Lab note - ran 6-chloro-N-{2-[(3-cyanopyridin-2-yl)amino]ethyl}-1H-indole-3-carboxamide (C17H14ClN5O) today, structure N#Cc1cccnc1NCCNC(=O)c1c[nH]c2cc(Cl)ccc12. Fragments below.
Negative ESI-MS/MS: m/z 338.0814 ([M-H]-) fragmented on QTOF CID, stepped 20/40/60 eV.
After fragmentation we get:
338.081 50
219.032 5
189.022 5
187.062 8
175.007 7
161.083 47
150.012 100
118.041 11
